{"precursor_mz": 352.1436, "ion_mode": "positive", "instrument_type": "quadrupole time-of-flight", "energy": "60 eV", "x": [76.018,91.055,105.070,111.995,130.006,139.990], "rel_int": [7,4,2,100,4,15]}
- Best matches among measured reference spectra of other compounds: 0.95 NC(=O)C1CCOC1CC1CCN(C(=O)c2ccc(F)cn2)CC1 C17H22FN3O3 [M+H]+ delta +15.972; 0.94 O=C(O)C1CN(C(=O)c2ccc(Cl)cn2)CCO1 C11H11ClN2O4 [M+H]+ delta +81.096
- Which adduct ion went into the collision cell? [M+H]+
- Candidate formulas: C10H24F2N3O6P (-2.2 ppm), C12H19F2N5O5 (+2.6 ppm), C17H22ClN3O3 (+3.9 ppm); 64 CHNOPSFCl formulas within 10 ppm
- Elemental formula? C17H22ClN3O3
- Can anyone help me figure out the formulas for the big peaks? 139.990 C6H3ClNO+, 111.995 C5H3ClN+, 76.018 C5H2N+
- Translate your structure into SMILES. NC(=O)C1CCOC1CC1CCN(C(=O)c2ccc(Cl)cn2)CC1
